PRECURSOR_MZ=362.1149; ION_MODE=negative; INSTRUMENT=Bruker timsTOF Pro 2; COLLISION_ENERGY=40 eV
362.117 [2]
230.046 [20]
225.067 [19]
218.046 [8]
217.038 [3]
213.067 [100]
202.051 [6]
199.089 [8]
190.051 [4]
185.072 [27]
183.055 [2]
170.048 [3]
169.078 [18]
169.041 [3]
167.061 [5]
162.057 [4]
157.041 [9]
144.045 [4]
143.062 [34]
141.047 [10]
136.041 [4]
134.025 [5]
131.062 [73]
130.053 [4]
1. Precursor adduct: [M-H]-
2. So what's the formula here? C20H17N3O4
3. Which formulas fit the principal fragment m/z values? 213.067 C12H9N2O2-, 143.062 C9H7N2-, 131.062 C8H7N2-
4. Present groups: amide, lactam, benzene ring, indole
5. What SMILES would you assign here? O=C(Nc1cccc2[nH]ccc12)C1CC(=O)N(c2ccc3c(c2)OCO3)C1
